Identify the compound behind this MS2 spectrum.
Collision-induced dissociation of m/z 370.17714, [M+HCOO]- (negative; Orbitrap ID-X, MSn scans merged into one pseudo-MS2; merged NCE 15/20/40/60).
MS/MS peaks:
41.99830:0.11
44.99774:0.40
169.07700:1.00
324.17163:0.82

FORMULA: C19H23N3O2
SMILES: Cc1nc(-c2ccccc2)ncc1C(=O)NC1CCC(CO)CC1
